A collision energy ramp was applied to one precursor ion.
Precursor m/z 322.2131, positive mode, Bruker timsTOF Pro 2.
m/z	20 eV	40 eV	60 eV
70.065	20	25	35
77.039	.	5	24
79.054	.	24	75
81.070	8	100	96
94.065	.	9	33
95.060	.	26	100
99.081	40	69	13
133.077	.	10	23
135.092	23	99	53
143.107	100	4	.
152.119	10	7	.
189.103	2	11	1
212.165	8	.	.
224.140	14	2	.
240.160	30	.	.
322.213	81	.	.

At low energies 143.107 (C8H15O2+) dominates the spectrum; 95.060 (C5H7N2+) does so at high energies.
Ion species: [M+H]+
What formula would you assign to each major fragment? 240.160 C13H22NO3+; 224.140 C11H18N3O2+; 189.103 C11H13N2O+; 152.119 C8H14N3+; 143.107 C8H15O2+; 135.092 C8H11N2+; 133.077 C8H9N2+; 99.081 C6H11O+
What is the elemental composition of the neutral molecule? C17H27N3O3
Name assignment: 1-[2-(1-methyl-1H-pyrazol-4-yl)pyrrolidin-1-yl]-2-[(oxan-2-yl)methoxy]propan-1-one
SMILES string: CC(OCC1CCCCO1)C(=O)N1CCCC1c1cnn(C)c1
